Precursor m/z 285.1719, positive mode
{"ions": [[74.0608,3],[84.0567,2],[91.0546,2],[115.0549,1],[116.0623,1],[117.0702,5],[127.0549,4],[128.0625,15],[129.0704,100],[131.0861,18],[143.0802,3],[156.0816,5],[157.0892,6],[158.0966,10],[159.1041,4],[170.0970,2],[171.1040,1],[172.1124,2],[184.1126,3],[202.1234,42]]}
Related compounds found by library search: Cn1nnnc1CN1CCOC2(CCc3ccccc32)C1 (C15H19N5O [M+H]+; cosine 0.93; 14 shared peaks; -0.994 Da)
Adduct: [M+H]+
What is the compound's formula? C16H20N4O
Elemental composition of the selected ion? C16H21N4O+
Enter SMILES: Cn1cnnc1CN1CCOC2(CCc3ccccc32)C1
MS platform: Bruker timsTOF Pro 2
CE: 40 eV
CCS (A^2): 166.1
